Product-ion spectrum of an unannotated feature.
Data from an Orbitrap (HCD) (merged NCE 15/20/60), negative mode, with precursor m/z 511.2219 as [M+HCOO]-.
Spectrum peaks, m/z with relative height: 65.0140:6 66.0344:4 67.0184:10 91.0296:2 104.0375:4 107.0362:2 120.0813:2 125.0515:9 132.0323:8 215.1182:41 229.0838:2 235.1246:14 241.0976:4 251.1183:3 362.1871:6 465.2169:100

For [M+HCOO]- the neutral molecule weighs 511.2219 - 44.9982 = 466.2237.
formula_candidates=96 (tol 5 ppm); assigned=C23H27FN8O2; error=-0.9 ppm; rdbe=14
Can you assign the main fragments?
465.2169 C23H26FN8O2-, loss of formic acid from the adduct (CH2O2)
251.1183 C16H15N2O-, loss of C8H13FN6O3
241.0976 C14H13N2O2-, loss of C10H15FN6O2
215.1182 C13H15N2O-, loss of C11H13FN6O3
125.0515 C6H6FN2-, loss of C18H22N6O4
67.0184 C4H3O-, loss of C20H25FN8O3
66.0344 C4H4N-, loss of C20H24FN7O4
Substructure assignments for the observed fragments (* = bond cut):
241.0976 *C(=O)Nc1ccc(*)c(NC(=O)C2CCCCC2)c1
215.1182 *Nc1ccc(*)c(NC(=O)C2CCCCC2)c1
125.0515 *Nc1ccc(F)c(N*)c1
The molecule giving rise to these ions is O=C(Nc1ccc(F)c(NC(=O)C2CCCCC2)c1)C1CCN(c2ccc3nnnn3n2)CC1 (C23H27FN8O2).
